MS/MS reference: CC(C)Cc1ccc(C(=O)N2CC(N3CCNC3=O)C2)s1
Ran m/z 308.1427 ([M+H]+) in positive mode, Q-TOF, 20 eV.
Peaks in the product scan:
peak | m/e | RelativeIntensity | ion
1 | 99.056 | 0.37 | C4H7N2O+
2 | 113.071 | 0.07 | C5H9N2O+
3 | 125.071 | 0.75 | C6H9N2O+
4 | 143.082 | 0.74 | 
5 | 167.053 | 1.00 | C9H11OS+
6 | 184.080 | 0.05 | C9H14NOS+
7 | 210.094 | 0.02 | C11H16NOS+
8 | 222.096 | 0.07 | C12H16NOS+
9 | 308.144 | 0.79 | C15H22N3O2S+
Collision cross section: 173.4
